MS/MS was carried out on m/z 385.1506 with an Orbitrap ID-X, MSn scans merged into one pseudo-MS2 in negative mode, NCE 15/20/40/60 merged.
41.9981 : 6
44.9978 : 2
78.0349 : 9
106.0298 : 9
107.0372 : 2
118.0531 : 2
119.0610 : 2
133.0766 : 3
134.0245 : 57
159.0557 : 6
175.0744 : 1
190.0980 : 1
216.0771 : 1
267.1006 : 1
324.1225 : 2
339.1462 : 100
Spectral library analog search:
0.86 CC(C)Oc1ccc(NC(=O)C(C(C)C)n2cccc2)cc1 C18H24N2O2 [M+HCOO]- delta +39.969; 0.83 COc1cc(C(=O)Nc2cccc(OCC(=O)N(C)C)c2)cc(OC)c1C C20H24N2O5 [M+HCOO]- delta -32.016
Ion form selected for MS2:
[M+HCOO]-
Which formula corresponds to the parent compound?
C18H20N4O3
Top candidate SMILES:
COc1ccc(NC(=O)Cn2c(C)cc(-c3nnc(C)o3)c2C)cc1
